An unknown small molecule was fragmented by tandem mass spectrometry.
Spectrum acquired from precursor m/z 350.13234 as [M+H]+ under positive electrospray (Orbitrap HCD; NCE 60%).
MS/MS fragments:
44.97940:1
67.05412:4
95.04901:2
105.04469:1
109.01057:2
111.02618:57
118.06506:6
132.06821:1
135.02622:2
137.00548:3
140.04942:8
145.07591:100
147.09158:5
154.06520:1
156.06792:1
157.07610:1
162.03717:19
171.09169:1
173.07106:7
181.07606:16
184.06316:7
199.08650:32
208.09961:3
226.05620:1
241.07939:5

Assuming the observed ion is [M+H]+, M is 350.13234 - 1.0073 = 349.1251 Da.
Against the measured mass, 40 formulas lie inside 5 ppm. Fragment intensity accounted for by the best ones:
C20H19N3OS +0.5 ppm, 100%
C10H17F2N9OS +1.7 ppm, 97%
C17H20FN3O2S -2.8 ppm, 100%
Equal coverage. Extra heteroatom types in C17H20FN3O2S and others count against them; C20H19N3OS stands (+0.5 ppm, RDBE 13).
Annotated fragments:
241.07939 C14H13N2S+, loss of C6H7NO
199.08650 C12H11N2O+, loss of C8H9NS
181.07606 C12H9N2+, loss of C8H11NOS
173.07106 C10H9N2O+, loss of C10H11NS
162.03717 C9H8NS+, loss of C11H12N2O
147.09158 C9H11N2+, loss of C11H9NOS
145.07591 C9H9N2+, loss of C11H11NOS
118.06506 C8H8N+, loss of C12H12N2OS
111.02618 C6H7S+, loss of C14H13N3O
We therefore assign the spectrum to n1(C(CC(=O)Nc2ccc3c(ccn3C)c2)c2ccsc2)cccc1, a compound of formula C20H19N3OS.
